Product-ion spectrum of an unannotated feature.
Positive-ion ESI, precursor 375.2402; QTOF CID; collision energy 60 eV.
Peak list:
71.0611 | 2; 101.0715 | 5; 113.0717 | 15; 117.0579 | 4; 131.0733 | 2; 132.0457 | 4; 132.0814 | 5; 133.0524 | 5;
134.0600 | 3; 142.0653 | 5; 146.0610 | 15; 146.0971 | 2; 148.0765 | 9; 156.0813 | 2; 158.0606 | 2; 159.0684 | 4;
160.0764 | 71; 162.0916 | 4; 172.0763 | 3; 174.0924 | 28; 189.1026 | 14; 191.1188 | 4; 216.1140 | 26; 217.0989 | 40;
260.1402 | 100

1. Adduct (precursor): [M+H]+
2. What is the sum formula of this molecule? C20H30N4O3
3. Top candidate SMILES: C1C2CC(CN1C(=O)NCCN1CCOCC1(C)C)c1cccc(=O)n1C2
